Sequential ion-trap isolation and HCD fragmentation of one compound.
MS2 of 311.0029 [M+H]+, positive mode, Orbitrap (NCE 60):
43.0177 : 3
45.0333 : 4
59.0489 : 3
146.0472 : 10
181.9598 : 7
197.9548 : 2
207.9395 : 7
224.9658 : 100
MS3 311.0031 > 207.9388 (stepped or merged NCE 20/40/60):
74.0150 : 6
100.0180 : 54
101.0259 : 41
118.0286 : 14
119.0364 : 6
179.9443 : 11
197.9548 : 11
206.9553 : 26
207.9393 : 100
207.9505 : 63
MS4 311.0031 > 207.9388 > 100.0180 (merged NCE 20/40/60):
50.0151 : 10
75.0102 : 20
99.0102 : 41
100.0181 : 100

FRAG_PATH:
C12H12BrN2O3+ -(C4H9NO2)-> C8H3BrNO+
Formula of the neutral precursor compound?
C12H11BrN2O3
2D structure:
CC(Cn1cnc2ccc(Br)cc2c1=O)C(=O)O
Identified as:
3-(6-Bromo-4-oxoquinazolin-3(4H)-yl)-2-methylpropanoic acid
